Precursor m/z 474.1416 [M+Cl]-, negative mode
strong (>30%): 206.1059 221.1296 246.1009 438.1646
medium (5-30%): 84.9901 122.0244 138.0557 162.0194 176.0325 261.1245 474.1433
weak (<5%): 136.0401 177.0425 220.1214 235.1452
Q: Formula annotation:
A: C21H24F3N3O4
Q: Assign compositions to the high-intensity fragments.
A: 438.1646 C21H23F3N3O4-, 221.1296 C12H17N2O2-, 162.0194 C8H4NO3-
Q: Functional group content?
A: amide; methoxy; tertiary amine; benzene ring; pyridine; piperidine; trifluoromethyl
Q: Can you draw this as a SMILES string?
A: COc1cn(CC(=O)Nc2ccc(OC(F)(F)F)cc2)c(CN2CCCCC2)cc1=O
Q: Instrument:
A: Orbitrap ID-X
Q: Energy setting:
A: stepped or merged NCE 15/20/60
